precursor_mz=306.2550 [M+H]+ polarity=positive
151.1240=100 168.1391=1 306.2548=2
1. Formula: C18H31N3O
2. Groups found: tertiary amine; pyrazole
3. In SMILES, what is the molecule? CCc1nn(C)c(CC)c1CN1CC(C)(C)C1C1CCCO1
4. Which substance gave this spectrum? 4-{[3,3-dimethyl-2-(oxolan-2-yl)azetidin-1-yl]methyl}-3,5-diethyl-1-methyl-1H-pyrazole
5. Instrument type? Bruker timsTOF Pro 2
6. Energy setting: 20 eV
7. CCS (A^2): 175.5
